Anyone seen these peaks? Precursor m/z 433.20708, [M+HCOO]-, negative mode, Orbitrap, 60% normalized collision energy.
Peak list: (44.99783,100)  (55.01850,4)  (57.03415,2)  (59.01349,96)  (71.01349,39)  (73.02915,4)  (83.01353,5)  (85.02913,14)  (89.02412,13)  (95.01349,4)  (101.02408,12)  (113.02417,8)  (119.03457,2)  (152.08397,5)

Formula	C19H32O8
Name	icariside B5
Smiles	CC1=CC(=O)CC(C)(C)C1(O)CCC(C)OC1OC(CO)C(O)C(O)C1O
